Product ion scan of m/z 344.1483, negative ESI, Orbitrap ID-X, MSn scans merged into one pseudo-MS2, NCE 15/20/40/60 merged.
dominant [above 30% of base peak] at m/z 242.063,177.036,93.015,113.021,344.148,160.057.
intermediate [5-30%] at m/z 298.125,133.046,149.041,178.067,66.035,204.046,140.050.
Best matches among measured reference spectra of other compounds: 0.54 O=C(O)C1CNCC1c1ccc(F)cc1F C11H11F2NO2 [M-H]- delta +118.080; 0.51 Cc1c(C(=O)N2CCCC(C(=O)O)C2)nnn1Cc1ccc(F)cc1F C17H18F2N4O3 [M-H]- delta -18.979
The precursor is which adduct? [M+Cl]-
Neutral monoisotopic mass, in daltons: 309.1801
Formula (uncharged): C14H23N5O3
Output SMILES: COCc1cn(C2CCN(C(=O)NC3CCOCC3)C2)nn1
